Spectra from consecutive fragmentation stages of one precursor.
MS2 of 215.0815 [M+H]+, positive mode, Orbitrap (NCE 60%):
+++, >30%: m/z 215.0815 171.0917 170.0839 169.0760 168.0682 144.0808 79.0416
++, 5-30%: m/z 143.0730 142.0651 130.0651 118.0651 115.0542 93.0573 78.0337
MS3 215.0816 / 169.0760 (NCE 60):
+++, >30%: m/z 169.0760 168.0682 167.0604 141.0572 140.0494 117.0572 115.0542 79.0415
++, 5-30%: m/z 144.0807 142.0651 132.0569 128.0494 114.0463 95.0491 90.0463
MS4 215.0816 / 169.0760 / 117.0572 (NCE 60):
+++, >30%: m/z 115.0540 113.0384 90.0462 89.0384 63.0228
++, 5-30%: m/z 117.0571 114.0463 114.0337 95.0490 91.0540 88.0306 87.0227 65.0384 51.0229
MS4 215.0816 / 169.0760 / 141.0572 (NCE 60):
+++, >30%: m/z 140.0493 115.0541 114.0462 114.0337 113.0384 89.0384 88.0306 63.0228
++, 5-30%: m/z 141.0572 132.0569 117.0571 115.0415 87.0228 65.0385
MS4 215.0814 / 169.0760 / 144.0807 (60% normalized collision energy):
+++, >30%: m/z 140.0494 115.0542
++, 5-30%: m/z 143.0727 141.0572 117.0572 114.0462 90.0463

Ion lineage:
C12H11N2O2+, minus CH2O2 gives C11H9N2+, minus CH2N gives C10H7N+
Question: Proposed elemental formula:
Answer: C12H10N2O2
Question: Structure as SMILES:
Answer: O=C(O)c1cccc(Nc2ccncc2)c1
